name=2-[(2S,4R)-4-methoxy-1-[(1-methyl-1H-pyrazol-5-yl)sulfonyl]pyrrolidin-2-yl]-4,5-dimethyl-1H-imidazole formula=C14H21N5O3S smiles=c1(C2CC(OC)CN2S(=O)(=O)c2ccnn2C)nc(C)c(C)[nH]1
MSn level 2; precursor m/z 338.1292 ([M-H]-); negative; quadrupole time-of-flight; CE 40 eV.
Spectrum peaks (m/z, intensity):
over 30% at m/z 81.047 [C4H5N2-] / 133.077 [C8H9N2-] / 145.008 [C4H5N2O2S-].
5 to 30% at m/z 160.019 [C4H6N3O2S-].
up to 5% at m/z 131.061 [C8H7N2-].
CCS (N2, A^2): 179.4
